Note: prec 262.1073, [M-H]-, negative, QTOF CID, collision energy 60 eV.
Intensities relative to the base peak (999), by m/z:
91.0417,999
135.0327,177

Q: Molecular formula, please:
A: C14H17NO4
Q: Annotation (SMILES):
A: COC(=O)c1cccc(NC(=O)C2CCOCC2)c1
Q: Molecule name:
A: methyl 3-(oxane-4-amido)benzoate
